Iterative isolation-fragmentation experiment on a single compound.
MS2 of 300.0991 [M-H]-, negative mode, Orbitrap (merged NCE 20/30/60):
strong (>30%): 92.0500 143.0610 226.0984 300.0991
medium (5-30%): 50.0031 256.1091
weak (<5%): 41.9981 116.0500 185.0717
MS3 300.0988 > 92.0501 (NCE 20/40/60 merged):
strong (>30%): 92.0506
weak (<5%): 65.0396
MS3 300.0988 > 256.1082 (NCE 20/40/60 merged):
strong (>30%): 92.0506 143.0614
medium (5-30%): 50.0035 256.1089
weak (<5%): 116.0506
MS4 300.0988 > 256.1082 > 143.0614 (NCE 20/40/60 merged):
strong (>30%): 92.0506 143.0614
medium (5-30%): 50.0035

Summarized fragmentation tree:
C15H14N3O4- -(CO2)-> C14H14N3O2- -(C5H7NO2)-> C9H7N2-
{"formula": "C15H15N3O4", "smiles": "O=C(NC1(C(=O)O)CCOC1)c1ccn(-c2ccccc2)n1"}
